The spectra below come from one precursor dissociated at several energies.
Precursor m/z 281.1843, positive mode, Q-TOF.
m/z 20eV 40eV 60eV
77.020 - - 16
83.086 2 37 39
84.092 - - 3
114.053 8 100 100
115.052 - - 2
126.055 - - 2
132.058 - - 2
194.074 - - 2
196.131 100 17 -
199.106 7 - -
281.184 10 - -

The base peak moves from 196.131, C9H17F3N+, at the lowest energy to 114.053, C3H7F3N+, at the highest.
{"adduct": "[M+H]+", "fragments": "196.131 C9H17F3N+, 114.053 C3H7F3N+, 83.086 C6H11+, 77.020 C3H3F2+", "formula": "C13H23F3N2O", "smiles": "CCC(N)C(=O)N(CCC(F)(F)F)C1CCCCC1"}
